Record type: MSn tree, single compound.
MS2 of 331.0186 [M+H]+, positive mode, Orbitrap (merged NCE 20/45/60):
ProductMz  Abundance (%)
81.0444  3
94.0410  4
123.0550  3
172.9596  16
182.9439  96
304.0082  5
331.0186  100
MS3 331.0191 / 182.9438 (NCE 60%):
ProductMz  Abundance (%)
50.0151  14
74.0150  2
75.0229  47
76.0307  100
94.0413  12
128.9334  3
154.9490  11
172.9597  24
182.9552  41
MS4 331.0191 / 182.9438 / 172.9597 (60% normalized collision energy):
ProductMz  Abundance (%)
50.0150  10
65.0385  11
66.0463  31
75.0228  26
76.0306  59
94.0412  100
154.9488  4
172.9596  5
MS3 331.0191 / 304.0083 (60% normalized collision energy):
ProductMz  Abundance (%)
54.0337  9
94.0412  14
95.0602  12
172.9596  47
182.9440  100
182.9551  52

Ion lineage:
C14H12BrN4O+, minus C7H8N4 gives C7H4BrO+
C14H12BrN4O+, minus CHN gives C13H11BrN3O+
Predicted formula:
C14H11BrN4O
SMILES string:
Cc1cc2ncc(NC(=O)c3cccc(Br)c3)cn2n1
